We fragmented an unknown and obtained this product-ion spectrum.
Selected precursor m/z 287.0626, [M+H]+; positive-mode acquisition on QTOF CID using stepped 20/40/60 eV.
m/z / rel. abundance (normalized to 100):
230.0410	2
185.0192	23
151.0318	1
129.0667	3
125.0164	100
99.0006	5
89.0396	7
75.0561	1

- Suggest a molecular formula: C12H15ClN2O2S
- Assigned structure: C(SC(C)C(=O)NC(=O)NC)c1ccccc1Cl
